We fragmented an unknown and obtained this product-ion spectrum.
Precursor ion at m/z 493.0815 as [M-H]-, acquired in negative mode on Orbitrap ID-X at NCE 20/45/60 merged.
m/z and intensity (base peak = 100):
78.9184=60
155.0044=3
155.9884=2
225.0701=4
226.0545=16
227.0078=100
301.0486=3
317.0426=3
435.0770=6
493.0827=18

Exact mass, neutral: 494.0875. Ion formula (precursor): C22H26BrN2O4S-. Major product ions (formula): 435.0770 C20H24BrN2O2S-, 227.0078 C10H12BrO-. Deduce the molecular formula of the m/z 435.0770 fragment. C20H24BrN2O2S-. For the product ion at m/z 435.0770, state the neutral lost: C2H2O2. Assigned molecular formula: C22H27BrN2O4S. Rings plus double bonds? 10. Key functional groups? amide, sulfonamide, benzene ring, pyrrolidine, aryl bromide. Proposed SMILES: Cc1cc(OCC(=O)Nc2ccc(S(=O)(=O)N3CCCC3)cc2)c(C(C)C)cc1Br.
